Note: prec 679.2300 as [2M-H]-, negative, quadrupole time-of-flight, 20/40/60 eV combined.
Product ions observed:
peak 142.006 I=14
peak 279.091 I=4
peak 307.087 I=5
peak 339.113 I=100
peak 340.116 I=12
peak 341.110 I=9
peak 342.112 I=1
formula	C16H21ClN2O4
fragments	279.091 C14H16ClN2O2-; 142.006 C6H5ClNO-
groups	ester; amide; phenol; methoxy; tertiary amine; benzene ring; piperidine
smiles	COC(=O)C(C)N1CCC(C(=O)Nc2cc(Cl)ccc2O)CC1
